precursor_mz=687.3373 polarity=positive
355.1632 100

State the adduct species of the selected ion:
[2M+Na]+
Chemical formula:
C18H24N2O4
Which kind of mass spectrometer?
Bruker timsTOF Pro 2
Collision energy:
60 eV
CCS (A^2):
264.7
